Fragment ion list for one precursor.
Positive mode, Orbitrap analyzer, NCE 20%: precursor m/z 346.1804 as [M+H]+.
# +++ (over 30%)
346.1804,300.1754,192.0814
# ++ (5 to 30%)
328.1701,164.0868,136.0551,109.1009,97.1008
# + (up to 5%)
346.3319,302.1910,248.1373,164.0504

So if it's [M+H]+, the molecule itself is 346.1804 - 1.0073 = 345.1731 Da.
22 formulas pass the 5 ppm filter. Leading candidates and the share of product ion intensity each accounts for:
C14H25FN5O2P +0.4 ppm, 98%
C10H22F3N7O3 -1.4 ppm, 90%
C13H21F2N7O2 +1.9 ppm, 68%
C20H24FNO3 -2.6 ppm, 98%
Result: C20H24FNO3 (-2.6 ppm, RDBE 9). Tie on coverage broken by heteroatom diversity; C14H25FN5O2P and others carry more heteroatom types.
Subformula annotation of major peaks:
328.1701 C20H23FNO2+, loss of water (H2O)
300.1754 C19H23FNO+, loss of formic acid (or H2O + CO) (CH2O2)
192.0814 C11H11FNO+, loss of C9H14O2
164.0868 C10H11FN+, loss of C10H14O3
136.0551 C8H7FN+, loss of C12H18O3
109.1009 C8H13+, loss of C12H12FNO3
97.1008 C7H13+, loss of C13H12FNO3
For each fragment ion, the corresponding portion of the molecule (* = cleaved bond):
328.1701 *C(=O)C1(C)CCC(*)(C(=O)N2c3ccc(F)cc3CCC2C)C1(C)C
300.1754 *C1(C)CCC(*)(C(=O)N2c3ccc(F)cc3CCC2C)C1(C)C
192.0814 *C(=O)N1c2ccc(F)cc2CCC1C
164.0868 *N1c2ccc(F)cc2CCC1C
Everything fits 1-[(6-fluoro-2-methyl-3,4-dihydro-1(2H)-quinolinyl)carbonyl]-4,7,7-trimethyl-2-oxabicyclo[2.2.1]heptan-3-one, C20H24FNO3, SMILES CC1CCc2cc(F)ccc2N1C(=O)C12CCC(C)(C(=O)O1)C2(C)C.
